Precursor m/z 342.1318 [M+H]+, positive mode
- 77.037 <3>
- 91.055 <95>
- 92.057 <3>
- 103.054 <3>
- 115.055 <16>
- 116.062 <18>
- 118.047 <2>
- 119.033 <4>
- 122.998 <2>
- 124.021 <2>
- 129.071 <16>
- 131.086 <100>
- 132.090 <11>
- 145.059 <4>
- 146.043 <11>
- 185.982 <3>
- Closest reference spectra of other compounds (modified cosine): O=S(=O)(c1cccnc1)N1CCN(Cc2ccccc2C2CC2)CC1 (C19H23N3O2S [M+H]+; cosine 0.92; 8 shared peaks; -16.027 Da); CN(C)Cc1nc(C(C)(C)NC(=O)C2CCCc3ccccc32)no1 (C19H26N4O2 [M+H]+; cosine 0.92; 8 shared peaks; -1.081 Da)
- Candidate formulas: C17H18F3NO3 (+1.9 ppm), C11H21ClFN5O4 (-6.1 ppm), C23H16FNO (+8.6 ppm); 59 CHNOPSFCl formulas within 10 ppm
- Give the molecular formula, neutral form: C17H18F3NO3
- Fragmentation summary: 116.062 C9H8+; 115.055 C9H7+; 91.055 C7H7+
- Degree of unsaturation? 8
- Report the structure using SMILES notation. O=C(C1CCCc2ccccc21)N1CCC(C(=O)O)(C(F)(F)F)C1
- What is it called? 1-(1,2,3,4-tetrahydronaphthalene-1-carbonyl)-3-(trifluoromethyl)pyrrolidine-3-carboxylic acid
- Instrument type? Bruker timsTOF Pro 2
- CE: 60 eV
- Collision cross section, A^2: 171.7
